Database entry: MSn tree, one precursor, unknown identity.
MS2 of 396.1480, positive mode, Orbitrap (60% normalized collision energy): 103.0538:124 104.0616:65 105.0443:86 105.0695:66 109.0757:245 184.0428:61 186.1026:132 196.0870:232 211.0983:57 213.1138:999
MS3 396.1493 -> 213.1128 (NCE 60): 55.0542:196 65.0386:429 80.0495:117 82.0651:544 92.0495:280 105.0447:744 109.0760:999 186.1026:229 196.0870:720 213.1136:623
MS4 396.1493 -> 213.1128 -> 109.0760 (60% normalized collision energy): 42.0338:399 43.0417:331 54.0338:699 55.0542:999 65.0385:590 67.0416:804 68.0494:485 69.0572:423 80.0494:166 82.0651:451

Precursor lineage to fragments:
C20H22N5O2S+ -(C8H9NO2S)-> C12H13N4+
1. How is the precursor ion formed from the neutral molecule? [M+H]+
2. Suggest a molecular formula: C20H21N5O2S
3. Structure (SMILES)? S(N)(=O)(=O)c1cccc(C(C)Nc2nc(-c3cccnc3)nc3c2CCC3)c1
